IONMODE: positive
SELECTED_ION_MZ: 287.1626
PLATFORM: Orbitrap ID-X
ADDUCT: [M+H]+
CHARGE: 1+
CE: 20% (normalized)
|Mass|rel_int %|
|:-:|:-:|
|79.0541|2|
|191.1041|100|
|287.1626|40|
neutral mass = 286.1542
candidate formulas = C12H23N4O2P (-1.9 ppm), C14H18N6O (+3.9 ppm), C10H23FN2O6 (+4.6 ppm), C16H24F2S (-4.7 ppm); 9 CHNOPSFCl formulas within 5 ppm
formula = C14H18N6O
fragments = 191.1041 C8H11N6+
class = Nucleosides, nucleotides, and analogues > Nucleoside and nucleotide analogues > Cyclopentyl nucleosides
groups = alcohol; imidazole; pyrimidine
name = abacavir
smiles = Nc1nc(NC2CC2)c2ncn(C3C=CC(CO)C3)c2n1
